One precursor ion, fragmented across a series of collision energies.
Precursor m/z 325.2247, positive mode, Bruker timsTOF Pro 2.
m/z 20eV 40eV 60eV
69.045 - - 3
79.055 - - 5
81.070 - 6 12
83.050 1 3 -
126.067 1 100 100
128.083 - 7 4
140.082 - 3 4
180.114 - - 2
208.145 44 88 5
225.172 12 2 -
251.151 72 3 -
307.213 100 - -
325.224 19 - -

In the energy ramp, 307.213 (C16H27N4O2+) starts as the base peak and 126.067 (C5H8N3O+) ends as it.
What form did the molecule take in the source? [M+H]+. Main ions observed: 307.213 C16H27N4O2+, 251.151 C12H19N4O2+, 225.172 C11H21N4O+, 208.145 C11H18N3O+, 126.067 C5H8N3O+, 81.070 C6H9+. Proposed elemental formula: C16H28N4O3. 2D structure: Cn1nc(CC2CCCCC2NC(=O)CC(C)(C)O)n(C)c1=O.
